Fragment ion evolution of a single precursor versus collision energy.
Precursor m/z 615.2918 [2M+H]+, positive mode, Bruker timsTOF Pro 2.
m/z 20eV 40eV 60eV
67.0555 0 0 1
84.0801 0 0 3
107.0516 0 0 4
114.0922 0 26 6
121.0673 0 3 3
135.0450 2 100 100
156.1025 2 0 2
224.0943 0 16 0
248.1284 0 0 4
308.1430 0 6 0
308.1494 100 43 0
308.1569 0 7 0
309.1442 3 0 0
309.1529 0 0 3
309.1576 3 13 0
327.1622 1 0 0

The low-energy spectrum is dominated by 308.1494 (C16H22NO5+), the high-energy spectrum by 135.0450 (C8H7O2+).
Question: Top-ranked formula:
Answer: C16H21NO5
Question: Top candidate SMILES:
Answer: COc1cccc(C(=O)N(CCC(=O)O)C2CCOCC2)c1
